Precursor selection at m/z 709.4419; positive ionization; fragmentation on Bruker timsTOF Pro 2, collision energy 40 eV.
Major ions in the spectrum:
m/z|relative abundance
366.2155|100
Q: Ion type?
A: [2M+Na]+
Q: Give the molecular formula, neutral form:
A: C20H29N3O2
